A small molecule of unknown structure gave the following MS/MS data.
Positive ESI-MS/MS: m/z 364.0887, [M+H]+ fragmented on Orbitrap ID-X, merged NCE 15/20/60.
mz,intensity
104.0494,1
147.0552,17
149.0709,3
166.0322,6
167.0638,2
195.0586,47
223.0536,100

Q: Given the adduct [M+H]+, what is the neutral mass? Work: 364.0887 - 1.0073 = 363.0814 Da.
Note: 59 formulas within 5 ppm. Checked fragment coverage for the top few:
C10H18ClN9S2 -0.2 ppm, 100%
C12H15F2N5O4S +0.4 ppm, 100%
C17H18ClN3O2S +1.6 ppm, 100%
C15H17N5O2S2 -2.6 ppm, 100%
C17H18ClN3O2S and C10H18ClN9S2 explain the fragments about equally well. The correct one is C17H18ClN3O2S (+1.6 ppm, RDBE 10).
Interpreting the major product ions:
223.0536 C10H11N2O2S+, loss of C7H8ClN
195.0586 C9H11N2OS+, loss of C8H8ClNO
166.0322 C8H8NOS+, loss of C9H11ClN2O
149.0709 C8H9N2O+, loss of C9H10ClNOS
147.0552 C8H7N2O+, loss of C9H12ClNOS
Which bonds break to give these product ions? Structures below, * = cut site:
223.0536 *C(=O)CSc1nc(=O)[nH]c2c1CCCC2
195.0586 *CSc1nc(=O)[nH]c2c1CCCC2
149.0709 *c1nc(=O)[nH]c2c1CCCC2
147.0552 *c1nc(=O)[nH]c2c1CCCC2
Confirmed: Cc1c(Cl)cccc1NC(=O)CSc1nc(=O)[nH]c2c1CCCC2 (C17H18ClN3O2S).
